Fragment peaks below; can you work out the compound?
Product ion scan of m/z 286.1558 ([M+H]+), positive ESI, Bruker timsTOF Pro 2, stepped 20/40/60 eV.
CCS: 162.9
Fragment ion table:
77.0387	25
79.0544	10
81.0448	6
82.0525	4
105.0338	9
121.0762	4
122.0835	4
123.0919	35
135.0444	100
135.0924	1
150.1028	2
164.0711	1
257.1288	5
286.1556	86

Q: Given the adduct [M+H]+, what is the neutral mass? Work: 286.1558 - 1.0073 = 285.1485 Da.
10 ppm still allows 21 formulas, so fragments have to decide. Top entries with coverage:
C13H20FN3O3 -1.2 ppm, 95%
C16H19N3O2 +2.8 ppm, 97%
C14H24NO3P -3.0 ppm, 70%
C13H23N3O2S -9.0 ppm, 95%
Best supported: C16H19N3O2, mass error +2.8 ppm, RDBE 9.
Interpreting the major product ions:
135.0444 C8H7O2+, loss of C8H13N3
123.0919 C7H11N2+, loss of C9H9NO2
105.0338 C7H5O+, loss of C9H15N3O
79.0544 C6H7+, loss of C10H13N3O2
77.0387 C6H5+, loss of C10H15N3O2; phenyl
Cleavage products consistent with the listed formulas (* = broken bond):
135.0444 *Cc1cccc2c1OCO2
123.0919 *C1CCCn2ccnc21
This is [(1,3-dioxaindan-4-yl)methyl]({5H,6H,7H,8H-imidazo[1,2-a]pyridin-8-yl}methyl)amine (C16H19N3O2): c1cc(CNCC2CCCn3ccnc32)c2c(c1)OCO2
